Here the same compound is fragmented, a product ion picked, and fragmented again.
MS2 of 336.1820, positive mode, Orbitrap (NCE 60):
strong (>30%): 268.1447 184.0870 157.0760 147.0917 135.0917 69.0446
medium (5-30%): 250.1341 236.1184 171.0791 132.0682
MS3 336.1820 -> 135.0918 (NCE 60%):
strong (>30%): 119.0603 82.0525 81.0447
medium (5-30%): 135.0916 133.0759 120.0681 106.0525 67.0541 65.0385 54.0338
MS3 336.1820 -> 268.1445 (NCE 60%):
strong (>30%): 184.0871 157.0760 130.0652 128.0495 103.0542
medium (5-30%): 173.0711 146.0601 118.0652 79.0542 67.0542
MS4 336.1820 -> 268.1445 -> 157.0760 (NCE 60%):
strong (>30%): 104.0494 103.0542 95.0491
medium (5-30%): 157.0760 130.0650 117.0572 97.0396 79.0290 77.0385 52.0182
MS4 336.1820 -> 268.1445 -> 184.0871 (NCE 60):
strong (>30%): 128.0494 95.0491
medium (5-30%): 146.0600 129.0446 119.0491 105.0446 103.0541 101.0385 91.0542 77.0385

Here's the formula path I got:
C19H22N5O+ -(C11H11N3O)-> C8H11N2+
C19H22N5O+ -(C3H4N2)-> C16H18N3O+ -(C6H9NO)-> C10H9N2+
C19H22N5O+ -(C3H4N2)-> C16H18N3O+ -(C5H8O)-> C11H10N3+
adduct	[M+H]+
formula	C19H21N5O
smiles	OC(c1ncc[nH]1)C1CCN(c2cnc(-c3ccccc3)cn2)CC1
